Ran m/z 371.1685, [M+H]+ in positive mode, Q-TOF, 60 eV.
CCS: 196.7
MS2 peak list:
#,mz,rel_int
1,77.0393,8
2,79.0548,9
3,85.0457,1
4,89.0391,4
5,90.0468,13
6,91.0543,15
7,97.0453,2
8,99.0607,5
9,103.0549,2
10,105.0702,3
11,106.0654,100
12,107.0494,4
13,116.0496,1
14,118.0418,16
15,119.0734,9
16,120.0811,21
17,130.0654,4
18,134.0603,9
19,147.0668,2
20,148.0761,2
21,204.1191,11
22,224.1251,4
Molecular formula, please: C20H20F2N4O
What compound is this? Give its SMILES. O=C(NCC1CCC(F)(F)C1)c1ccc(Cn2nnc3ccccc32)cc1
